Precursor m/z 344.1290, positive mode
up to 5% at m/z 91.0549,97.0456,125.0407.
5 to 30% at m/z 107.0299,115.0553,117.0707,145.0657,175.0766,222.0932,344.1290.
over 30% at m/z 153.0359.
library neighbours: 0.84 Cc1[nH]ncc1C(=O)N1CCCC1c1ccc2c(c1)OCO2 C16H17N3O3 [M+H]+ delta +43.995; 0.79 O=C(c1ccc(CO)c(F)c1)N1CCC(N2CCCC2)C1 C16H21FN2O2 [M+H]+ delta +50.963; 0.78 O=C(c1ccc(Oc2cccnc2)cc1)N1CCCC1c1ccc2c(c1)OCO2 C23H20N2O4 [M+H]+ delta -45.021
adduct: [M+H]+
formula: C19H18FNO4
groups: amide, alcohol, benzene ring, pyrrolidine, aryl fluoride
smiles: C1CCC(c2ccc3c(c2)OCO3)N1C(=O)c1ccc(CO)c(F)c1
instrument: Bruker timsTOF Pro 2
collision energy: 20/40/60 eV combined
ccs: 181.2
